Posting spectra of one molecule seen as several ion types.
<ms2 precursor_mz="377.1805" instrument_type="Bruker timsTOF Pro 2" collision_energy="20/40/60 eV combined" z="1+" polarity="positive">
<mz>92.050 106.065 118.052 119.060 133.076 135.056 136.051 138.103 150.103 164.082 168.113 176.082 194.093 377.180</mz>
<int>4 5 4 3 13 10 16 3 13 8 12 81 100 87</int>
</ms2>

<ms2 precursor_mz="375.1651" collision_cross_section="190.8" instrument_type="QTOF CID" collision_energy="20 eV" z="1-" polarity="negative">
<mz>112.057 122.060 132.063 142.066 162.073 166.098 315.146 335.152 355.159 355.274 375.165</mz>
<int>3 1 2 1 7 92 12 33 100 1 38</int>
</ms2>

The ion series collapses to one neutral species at 376.1732 from 377.1805 as [M+H]+; 376.1724 from 375.1651 as [M-H]-.
Suggest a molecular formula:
C16H23F3N4O3
Top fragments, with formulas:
from the [M+H]+ precursor, 194.093 C9H12N3O2+, 176.082 C9H10N3O+, 168.113 C8H14N3O+, 136.051 C6H6N3O+, 133.076 C8H9N2+
Annotated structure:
O1CCCC1CC(NC(=O)Nc1cc(C2CCCO2)nn1C)C(F)(F)F
